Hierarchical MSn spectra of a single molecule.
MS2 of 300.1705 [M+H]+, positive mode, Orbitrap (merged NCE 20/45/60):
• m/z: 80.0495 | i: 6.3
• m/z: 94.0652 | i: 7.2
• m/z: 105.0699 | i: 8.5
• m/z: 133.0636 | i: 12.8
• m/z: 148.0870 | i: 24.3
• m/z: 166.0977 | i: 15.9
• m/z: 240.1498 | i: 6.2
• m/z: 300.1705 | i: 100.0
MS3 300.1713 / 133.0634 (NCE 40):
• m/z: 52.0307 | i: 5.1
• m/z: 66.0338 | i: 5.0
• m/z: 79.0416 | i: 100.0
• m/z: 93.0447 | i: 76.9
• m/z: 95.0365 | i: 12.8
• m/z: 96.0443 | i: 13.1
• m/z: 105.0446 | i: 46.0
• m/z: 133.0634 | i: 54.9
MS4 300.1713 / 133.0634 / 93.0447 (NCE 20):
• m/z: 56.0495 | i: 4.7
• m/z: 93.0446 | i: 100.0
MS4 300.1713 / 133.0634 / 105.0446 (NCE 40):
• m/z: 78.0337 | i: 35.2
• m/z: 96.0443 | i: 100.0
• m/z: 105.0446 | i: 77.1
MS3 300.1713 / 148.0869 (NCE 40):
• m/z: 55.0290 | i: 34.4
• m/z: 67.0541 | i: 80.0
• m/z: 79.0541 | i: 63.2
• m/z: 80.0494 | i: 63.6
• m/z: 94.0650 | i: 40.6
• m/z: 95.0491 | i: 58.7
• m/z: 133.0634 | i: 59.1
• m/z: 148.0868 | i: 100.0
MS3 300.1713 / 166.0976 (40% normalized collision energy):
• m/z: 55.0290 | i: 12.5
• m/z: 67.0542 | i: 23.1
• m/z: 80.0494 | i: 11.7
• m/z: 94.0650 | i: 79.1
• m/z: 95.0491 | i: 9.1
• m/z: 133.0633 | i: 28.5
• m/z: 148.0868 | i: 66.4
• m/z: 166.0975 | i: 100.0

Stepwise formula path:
C17H22N3O2+, minus C10H15O2 gives C7H7N3+, minus C2H2N gives C5H5N2+
C17H22N3O2+, minus C10H15O2 gives C7H7N3+, minus CH2N gives C6H5N2+
C17H22N3O2+, minus C9H12O2 gives C8H10N3+
C17H22N3O2+, minus C9H10O gives C8H12N3O+
Best-fit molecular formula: C17H21N3O2. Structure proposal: COC(=O)C1CCc2nnc(Cc3ccccc3C)n2CC1.
